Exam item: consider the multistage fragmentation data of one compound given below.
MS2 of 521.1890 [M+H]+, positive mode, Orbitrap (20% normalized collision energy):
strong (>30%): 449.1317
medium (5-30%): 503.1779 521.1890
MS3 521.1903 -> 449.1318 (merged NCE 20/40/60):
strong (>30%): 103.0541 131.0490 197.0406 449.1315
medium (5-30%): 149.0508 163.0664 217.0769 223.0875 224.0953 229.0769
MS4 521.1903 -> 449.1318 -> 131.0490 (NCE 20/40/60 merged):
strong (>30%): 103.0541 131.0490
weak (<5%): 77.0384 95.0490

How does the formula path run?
C26H28F3N2O6+ -(C4H8O)-> C22H20F3N2O5+ -(C13H13F3N2O4)-> C9H7O+
FORMULA: C26H27F3N2O6
NAME: Tezacaftor
SMILES: CC(C)(CO)c1cc2cc(NC(=O)C3(c4ccc5c(c4)OC(F)(F)O5)CC3)c(F)cc2n1CC(O)CO
